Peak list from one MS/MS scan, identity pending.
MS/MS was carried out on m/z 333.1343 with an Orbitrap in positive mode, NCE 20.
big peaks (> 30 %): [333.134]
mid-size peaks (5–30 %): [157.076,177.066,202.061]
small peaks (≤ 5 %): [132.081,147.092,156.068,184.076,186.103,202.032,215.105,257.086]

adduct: [M+H]+
neutral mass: 332.1273
fragments: 202.061 C10H8N3O2+; 177.066 C9H9N2O2+; 157.076 C10H9N2+
formula: C19H16N4O2
groups: amide, nitrile, benzene ring, indole
smiles: c1ccc2c(c1)c(C=NNC(=O)COc1ccccc1C#N)cn2C
